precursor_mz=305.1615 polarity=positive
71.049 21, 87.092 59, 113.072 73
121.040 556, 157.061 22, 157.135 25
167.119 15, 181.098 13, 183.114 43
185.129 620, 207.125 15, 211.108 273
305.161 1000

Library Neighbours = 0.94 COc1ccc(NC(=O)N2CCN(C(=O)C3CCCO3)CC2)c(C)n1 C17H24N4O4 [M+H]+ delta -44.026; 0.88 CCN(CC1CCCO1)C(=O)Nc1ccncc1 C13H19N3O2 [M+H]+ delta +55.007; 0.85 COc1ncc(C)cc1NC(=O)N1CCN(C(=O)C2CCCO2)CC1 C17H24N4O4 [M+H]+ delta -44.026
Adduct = [M+H]+
Neutral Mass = 304.1535
Candidate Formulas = C15H20N4O3 (+2.2 ppm), C14H25ClN2O3 (-3.8 ppm), C15H28O2S2 (+3.8 ppm), C12H24N4O3S (-8.8 ppm); 20 CHNOPSFCl formulas within 10 ppm
Formula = C15H20N4O3
Fragments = 211.108 C10H15N2O3+, 185.129 C9H17N2O2+, 121.040 C6H5N2O+, 113.072 C5H9N2O+, 87.092 C4H11N2+
Smiles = O=C(Nc1cccnc1)N1CCN(C(=O)C2CCCO2)CC1
Instrument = Bruker timsTOF Pro 2
Collision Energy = 20 eV
Ccs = 170.2
